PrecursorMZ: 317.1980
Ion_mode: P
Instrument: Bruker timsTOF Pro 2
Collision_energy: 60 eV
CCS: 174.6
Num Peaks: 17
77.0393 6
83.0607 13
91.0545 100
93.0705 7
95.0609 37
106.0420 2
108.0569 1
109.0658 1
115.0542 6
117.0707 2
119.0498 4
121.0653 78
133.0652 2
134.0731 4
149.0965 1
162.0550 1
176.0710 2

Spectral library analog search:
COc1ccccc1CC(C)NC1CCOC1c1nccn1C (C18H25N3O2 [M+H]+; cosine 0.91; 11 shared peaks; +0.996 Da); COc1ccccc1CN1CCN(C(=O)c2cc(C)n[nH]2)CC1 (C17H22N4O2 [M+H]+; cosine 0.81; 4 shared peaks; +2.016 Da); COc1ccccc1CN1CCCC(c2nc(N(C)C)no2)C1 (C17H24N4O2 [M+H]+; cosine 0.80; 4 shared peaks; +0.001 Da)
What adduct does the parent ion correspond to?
[M+H]+
Candidate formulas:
C12H27F3N4S (-0.4 ppm), C17H24N4O2 (+2.5 ppm), C14H28ClF3N2 (+4.5 ppm), C10H21FN10O (+7.4 ppm), C14H28N4O2S (-8.1 ppm); 18 CHNOPSFCl formulas within 10 ppm
Elemental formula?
C17H24N4O2
What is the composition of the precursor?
C17H25N4O2+
Assign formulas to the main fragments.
121.0653 C8H9O+, 95.0609 C5H7N2+, 91.0545 C7H7+
Functional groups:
methoxy; urea; benzene ring; pyrazole
Q: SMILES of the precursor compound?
COc1ccccc1CC(C)N(C)C(=O)NCc1cnn(C)c1
